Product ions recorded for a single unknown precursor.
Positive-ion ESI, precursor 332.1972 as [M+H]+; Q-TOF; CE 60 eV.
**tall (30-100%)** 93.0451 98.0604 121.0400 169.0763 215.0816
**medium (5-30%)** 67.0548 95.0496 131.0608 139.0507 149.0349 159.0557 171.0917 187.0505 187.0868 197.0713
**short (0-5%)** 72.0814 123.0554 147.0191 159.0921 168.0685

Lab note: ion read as [M+H]+, so M = 332.1972 - 1.0073 = 331.1899 Da.
10 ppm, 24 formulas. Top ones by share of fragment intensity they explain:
C18H25N3O3 +1.0 ppm, 96%
C11H22FN9O2 +5.7 ppm, 65%
C14H21N9O +9.1 ppm, 76%
Fragment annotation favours C18H25N3O3, with a +1.0 ppm error and RDBE of 8.
Fragments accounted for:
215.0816 C12H11N2O2+, loss of C6H15NO
169.0763 C11H9N2+, loss of C7H17NO3
159.0557 C9H7N2O+, loss of C9H19NO2
149.0349 C7H5N2O2+, loss of C11H21NO
121.0400 C6H5N2O+, loss of C12H21NO2
98.0604 C5H8NO+, loss of C13H18N2O2
93.0451 C5H5N2+, loss of C13H21NO3
Substructure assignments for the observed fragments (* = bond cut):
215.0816 *C(=O)c1cccnc1NC1CCC(C(*)=O)C1
149.0349 *COC(=O)c1cccnc1N*
121.0400 *Nc1ncccc1C(*)=O
98.0604 *C(=O)N1CCCC1
Answer: ethyl 2-{[(1S,3R)-3-(pyrrolidine-1-carbonyl)cyclopentyl]amino}pyridine-3-carboxylate; C18H25N3O3; CCOC(=O)c1cccnc1NC1CCC(C(=O)N2CCCC2)C1
